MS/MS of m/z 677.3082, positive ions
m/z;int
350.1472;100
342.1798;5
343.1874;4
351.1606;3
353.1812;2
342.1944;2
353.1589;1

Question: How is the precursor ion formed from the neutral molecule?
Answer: [2M+Na]+
Question: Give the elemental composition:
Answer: C18H21N3O3
Question: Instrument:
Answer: Bruker timsTOF Pro 2
Question: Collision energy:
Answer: 20 eV
Question: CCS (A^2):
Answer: 253.7
